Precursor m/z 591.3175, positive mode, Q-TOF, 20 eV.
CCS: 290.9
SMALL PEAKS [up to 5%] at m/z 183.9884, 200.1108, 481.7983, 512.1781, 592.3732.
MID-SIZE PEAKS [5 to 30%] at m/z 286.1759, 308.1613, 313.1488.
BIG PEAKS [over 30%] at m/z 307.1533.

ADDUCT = [2M+Na]+
NEUTRAL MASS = 284.1637
FORMULA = C16H20N4O
FRAGMENTS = 307.1533 C16H20N4NaO+
